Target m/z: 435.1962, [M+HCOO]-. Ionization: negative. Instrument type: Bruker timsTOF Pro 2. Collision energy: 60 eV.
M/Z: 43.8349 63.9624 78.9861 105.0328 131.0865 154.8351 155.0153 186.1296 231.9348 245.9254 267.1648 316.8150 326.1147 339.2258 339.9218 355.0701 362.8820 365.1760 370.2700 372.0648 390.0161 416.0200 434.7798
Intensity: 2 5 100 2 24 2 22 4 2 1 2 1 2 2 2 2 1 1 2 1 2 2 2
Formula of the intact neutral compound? C21H30N2O3S. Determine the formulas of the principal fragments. 186.1296 C13H16N-, 131.0865 C10H11-, 78.9861 CH3O2S-, 63.9624 O2S-. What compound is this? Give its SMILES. Cc1cc(C)cc(C2=CCN(C(=O)NC3CCC(S(C)(=O)=O)CC3)CC2)c1. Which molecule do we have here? 4-(3,5-dimethylphenyl)-N-(4-methanesulfonylcyclohexyl)-1,2,3,6-tetrahydropyridine-1-carboxamide.
